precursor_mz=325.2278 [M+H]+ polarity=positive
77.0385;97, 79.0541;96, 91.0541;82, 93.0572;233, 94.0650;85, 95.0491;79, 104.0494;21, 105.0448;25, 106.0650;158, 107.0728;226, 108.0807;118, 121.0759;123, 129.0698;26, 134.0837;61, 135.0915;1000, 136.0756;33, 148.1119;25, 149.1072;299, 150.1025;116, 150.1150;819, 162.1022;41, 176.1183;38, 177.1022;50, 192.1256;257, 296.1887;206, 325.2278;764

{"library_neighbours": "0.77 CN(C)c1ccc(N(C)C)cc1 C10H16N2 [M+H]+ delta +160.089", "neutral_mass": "324.2202", "formula": "C21H28N2O", "diagnostic_ions": "91.0541 = benzyl/tropylium, 77.0385 = phenyl", "name": "N-[4-(diethylamino)-2-methylphenyl]-4-phenylbutanamide", "smiles": "CCN(CC)c1ccc(NC(=O)CCCc2ccccc2)c(C)c1", "instrument": "Orbitrap ID-X, MSn scans merged into one pseudo-MS2", "collision_energy": "merged NCE 20/40/45/60"}
